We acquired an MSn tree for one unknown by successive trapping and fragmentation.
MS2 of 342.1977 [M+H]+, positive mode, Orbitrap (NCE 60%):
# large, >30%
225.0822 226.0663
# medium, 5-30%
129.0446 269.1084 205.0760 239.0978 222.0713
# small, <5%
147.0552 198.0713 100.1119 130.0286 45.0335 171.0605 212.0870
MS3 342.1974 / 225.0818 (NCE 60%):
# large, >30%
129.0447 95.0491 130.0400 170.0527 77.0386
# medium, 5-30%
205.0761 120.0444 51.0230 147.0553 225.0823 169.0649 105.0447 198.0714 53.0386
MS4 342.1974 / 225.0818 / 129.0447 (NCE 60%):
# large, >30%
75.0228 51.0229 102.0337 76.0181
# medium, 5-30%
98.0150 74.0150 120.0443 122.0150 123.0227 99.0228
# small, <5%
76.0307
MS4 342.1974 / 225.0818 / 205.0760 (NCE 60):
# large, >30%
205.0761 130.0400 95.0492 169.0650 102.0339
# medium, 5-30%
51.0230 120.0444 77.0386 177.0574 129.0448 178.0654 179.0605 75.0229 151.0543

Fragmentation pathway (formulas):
C20H25FN3O+, minus C6H15NO gives C14H10FN2+, minus C6H5F gives C8H5N2+
C20H25FN3O+, minus C6H15NO gives C14H10FN2+, minus FH gives C14H9N2+
Predicted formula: C20H24FN3O. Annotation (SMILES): CCN(CC)CCN1C(=O)c2ccccc2NC1c1cccc(F)c1.
